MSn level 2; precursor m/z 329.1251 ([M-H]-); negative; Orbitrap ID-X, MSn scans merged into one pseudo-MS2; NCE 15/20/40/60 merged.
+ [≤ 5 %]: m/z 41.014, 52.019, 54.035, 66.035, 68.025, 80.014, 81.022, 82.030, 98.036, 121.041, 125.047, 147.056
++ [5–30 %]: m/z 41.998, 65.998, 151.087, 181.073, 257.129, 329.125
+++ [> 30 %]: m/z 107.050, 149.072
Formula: C16H18N4O4
Fragments: 181.073 C7H9N4O2-, 107.050 C7H7O-, 41.998 CNO-
Smiles: O=C(O)Cn1cc(C(=O)N2CCC(OCc3ccccc3)C2)nn1
